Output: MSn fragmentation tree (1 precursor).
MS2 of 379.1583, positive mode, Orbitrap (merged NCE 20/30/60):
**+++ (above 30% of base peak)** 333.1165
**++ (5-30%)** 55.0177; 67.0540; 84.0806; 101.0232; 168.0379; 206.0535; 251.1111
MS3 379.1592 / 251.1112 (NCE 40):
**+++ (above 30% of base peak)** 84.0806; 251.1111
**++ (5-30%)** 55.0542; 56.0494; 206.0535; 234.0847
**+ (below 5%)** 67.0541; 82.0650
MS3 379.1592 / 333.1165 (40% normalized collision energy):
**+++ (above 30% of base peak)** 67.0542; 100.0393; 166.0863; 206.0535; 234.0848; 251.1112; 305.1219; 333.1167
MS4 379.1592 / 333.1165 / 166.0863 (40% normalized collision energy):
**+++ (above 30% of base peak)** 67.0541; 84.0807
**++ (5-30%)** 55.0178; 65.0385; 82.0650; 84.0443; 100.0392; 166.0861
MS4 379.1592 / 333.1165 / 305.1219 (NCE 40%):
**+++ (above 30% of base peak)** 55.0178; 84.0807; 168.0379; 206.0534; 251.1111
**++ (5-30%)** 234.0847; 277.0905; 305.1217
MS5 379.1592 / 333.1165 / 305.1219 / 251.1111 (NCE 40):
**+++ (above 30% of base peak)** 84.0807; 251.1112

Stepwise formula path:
C15H22F3N4O4+, minus C6H8O3 gives C9H14F3N4O+
C15H22F3N4O4+, minus C2H6O gives C13H16F3N4O3+, minus C4H4F3N3O gives C9H12NO2+
C15H22F3N4O4+, minus C2H6O gives C13H16F3N4O3+, minus CO gives C12H16F3N4O2+, minus C3H2O gives C9H14F3N4O+
Question: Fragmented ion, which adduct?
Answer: [M+H]+
Question: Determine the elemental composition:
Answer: C15H21F3N4O4
Question: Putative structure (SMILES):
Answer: CCOC(=O)CCC(=O)N1CCC(n2nc(C(F)(F)F)n(C)c2=O)CC1
